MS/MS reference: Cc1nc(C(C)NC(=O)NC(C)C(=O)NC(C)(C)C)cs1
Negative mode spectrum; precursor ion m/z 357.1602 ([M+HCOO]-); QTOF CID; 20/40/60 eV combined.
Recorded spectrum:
Ion m/z,Abundance
87.055,0.04
141.049,0.21
143.119,1.00
169.098,0.10
311.155,0.61
